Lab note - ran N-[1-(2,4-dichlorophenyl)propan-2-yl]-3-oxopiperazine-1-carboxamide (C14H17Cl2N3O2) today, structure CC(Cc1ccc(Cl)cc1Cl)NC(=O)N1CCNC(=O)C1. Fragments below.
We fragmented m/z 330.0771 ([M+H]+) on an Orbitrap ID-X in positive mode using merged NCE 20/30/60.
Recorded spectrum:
44.049 (590), 56.049 (163), 73.076 (999), 99.055 (658), 101.071 (363), 144.077 (384), 158.976 (579), 187.008 (170)
